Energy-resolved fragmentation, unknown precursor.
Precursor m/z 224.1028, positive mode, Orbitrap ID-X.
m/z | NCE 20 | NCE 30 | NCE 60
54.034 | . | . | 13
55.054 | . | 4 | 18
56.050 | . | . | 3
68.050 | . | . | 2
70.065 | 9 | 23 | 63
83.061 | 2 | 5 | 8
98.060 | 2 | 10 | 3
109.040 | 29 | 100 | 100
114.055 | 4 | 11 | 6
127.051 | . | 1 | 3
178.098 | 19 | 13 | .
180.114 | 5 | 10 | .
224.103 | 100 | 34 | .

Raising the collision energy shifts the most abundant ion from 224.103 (C10H14N3O3+) to 109.040 (C5H5N2O+).
1. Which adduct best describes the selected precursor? [M+H]+
2. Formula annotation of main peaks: 178.098 C9H12N3O+, 114.055 C5H8NO2+, 109.040 C5H5N2O+, 70.065 C4H8N+, 55.054 C4H7+, 54.034 C3H4N+
3. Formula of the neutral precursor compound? C10H13N3O3
4. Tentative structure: Cn1nccc1C(=O)N1CCCC1C(=O)O
